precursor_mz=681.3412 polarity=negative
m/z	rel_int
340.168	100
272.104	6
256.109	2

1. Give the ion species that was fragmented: [2M-H]-
2. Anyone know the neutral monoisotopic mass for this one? 341.1739
3. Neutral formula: C19H23N3O3
4. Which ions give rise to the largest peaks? 340.168 C19H22N3O3-, 272.104 C14H14N3O3-
5. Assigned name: 1-cyclopentyl-5-(3-cyclopropyl-3-hydroxyazetidine-1-carbonyl)-2,3-dihydro-1H-1,3-benzodiazol-2-one
6. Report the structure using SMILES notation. C(=O)(c1ccc2c(c1)[nH]c(=O)n2C1CCCC1)N1CC(O)(C2CC2)C1
7. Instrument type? Bruker timsTOF Pro 2
8. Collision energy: stepped 20/40/60 eV
9. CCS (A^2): 269.3
